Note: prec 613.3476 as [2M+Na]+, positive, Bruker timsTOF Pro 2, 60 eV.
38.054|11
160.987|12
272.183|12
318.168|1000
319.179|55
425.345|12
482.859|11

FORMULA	C17H21N5
FRAGMENTS	318.168 C17H21N5Na+
